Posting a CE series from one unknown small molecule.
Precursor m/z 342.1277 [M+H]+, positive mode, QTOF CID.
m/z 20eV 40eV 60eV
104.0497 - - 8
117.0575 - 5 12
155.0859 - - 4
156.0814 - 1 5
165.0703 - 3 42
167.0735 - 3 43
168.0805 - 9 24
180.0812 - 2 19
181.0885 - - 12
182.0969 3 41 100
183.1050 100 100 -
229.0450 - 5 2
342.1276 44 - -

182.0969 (C13H12N+) becomes the base peak at high energy, while 183.1050 (C13H13N+) holds that role at low energy.
- Top-ranked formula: C18H19N3O2S
- Write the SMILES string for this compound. Cc1nc(S(=O)(=O)N(C)c2ccccc2-c2ccccc2)cn1C
